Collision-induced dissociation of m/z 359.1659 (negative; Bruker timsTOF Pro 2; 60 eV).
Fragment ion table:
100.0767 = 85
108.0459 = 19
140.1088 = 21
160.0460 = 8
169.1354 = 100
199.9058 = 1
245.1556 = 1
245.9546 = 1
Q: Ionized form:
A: [M+HCOO]-
Q: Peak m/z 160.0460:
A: C6H10NO2S-
Q: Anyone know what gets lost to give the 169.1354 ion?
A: C7H10O4S
Q: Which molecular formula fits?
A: C15H26N2O3S
Q: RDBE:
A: 4
Q: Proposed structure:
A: O=C(NCCC)C1CCCN(C(=O)C2(O)CCSCC2)C1
